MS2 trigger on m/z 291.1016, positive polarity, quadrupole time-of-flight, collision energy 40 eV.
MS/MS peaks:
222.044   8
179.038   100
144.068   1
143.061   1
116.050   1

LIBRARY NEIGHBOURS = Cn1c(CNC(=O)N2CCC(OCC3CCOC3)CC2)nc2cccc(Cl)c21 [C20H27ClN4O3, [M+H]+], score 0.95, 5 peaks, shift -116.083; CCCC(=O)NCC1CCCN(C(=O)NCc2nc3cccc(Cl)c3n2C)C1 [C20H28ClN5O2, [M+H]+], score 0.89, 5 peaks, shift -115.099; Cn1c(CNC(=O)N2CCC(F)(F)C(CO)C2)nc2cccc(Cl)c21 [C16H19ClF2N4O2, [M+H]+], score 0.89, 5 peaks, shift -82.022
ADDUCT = [M+H]+
FORMULA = C14H15ClN4O
SMILES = c1ccc2nc(CNC(=O)N3CC(=C)C3)n(C)c2c1Cl
NAME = N-[(7-chloro-1-methyl-1H-1,3-benzodiazol-2-yl)methyl]-3-methylideneazetidine-1-carboxamide
